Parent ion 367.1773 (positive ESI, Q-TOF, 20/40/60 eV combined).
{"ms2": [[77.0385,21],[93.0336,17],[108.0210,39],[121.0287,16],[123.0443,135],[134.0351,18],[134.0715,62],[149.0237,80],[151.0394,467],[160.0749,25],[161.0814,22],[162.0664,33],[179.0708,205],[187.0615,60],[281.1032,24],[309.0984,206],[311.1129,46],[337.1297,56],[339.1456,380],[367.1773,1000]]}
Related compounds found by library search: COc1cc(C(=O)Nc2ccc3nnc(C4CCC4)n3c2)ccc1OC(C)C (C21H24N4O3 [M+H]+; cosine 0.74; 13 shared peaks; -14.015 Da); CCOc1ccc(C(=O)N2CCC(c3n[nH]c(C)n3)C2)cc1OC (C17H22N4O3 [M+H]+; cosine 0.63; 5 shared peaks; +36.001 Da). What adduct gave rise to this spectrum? [M+H]+. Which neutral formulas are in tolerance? C12H24ClFN8O2 (+1.5 ppm), C11H24FN8O3P (+2.0 ppm), C20H22N4O3 (+2.3 ppm), C20H22F4N2 (-5.2 ppm), C16H28ClFN2O4 (-5.8 ppm); 62 CHNOPSFCl formulas within 10 ppm. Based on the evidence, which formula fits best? C20H22N4O3. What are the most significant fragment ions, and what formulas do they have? 339.1456 C18H19N4O3+, 337.1297 C18H17N4O3+, 309.0984 C16H13N4O3+, 187.0615 C9H7N4O+, 179.0708 C10H11O3+, 151.0394 C8H7O3+, 149.0237 C8H5O3+, 123.0443 C7H7O2+. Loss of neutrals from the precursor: C2H4 (ethylene) to 339.1456. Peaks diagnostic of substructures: 77.0385 = phenyl. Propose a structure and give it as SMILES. c1(OC)cc(C(=O)Nc2ccc3nnc(C4CCC4)n3c2)ccc1OCC.
